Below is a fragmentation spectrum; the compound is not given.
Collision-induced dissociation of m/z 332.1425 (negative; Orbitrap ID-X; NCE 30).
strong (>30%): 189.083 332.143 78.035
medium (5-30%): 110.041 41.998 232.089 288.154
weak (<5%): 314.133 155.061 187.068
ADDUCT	[M-H]-
PRECURSOR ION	C17H19FN3O3-
NEUTRAL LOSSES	H2O (water) to 314.133; CO2 (carbon dioxide) to 288.154
DIAGNOSTIC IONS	41.998 = cyanate
FORMULA	C17H20FN3O3
GROUPS	carboxylic acid; amide; benzene ring; pyrazole; aryl fluoride
SMILES	CCc1c(C(=O)NCC(C)CC(=O)O)cnn1-c1ccc(F)cc1
